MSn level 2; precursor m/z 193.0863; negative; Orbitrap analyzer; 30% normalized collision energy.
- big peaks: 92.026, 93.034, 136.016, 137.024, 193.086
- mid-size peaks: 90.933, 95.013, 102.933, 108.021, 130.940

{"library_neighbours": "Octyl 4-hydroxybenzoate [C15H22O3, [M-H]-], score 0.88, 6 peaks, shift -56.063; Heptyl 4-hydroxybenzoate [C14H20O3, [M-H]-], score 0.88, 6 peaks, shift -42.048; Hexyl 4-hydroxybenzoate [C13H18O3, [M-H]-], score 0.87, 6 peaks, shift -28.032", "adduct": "[M-H]-", "neutral_mass": "194.0943", "candidate_formulas": "C6H15ClN4O (+0.7 ppm), C5H15N4O2P (+1.6 ppm), C11H14O3 (-3.7 ppm); 4 CHNOPSFCl formulas within 5 ppm", "formula": "C11H14O3", "fragments": "137.024 C7H5O3-; 136.016 C7H4O3-; 108.021 C6H4O2-; 93.034 C6H5O-; 92.026 C6H4O-", "class": "Benzoic acids and derivatives", "smiles": "CCCCOC(=O)c1ccc(O)cc1", "name": "Butyl 4-hydroxybenzoate", "reported_from": "Strychnos cathayensis, Carica papaya"}
